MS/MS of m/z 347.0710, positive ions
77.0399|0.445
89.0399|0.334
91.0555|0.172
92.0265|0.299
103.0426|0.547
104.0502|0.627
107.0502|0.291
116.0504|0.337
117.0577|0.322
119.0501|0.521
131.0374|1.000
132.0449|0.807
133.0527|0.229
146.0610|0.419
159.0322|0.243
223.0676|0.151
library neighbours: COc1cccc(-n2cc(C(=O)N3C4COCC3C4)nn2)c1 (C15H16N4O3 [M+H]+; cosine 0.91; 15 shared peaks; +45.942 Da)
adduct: [M+H]+
candidate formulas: C16H12ClFN4O2 (+1.3 ppm), C12H5F3N10 (-3.9 ppm), C10H14ClF3N4O4 (-5.3 ppm); 120 CHNOPSFCl formulas within 10 ppm
formula: C16H12ClFN4O2
precursor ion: C16H13ClFN4O2+
rdbe: 12
name: N-(2-chloro-3-fluorophenyl)-1-(3-methoxyphenyl)-1H-1,2,3-triazole-4-carboxamide
smiles: COc1cccc(-n2cc(C(=O)Nc3cccc(F)c3Cl)nn2)c1
instrument: Bruker timsTOF Pro 2
collision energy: 60 eV
ccs: 179.6
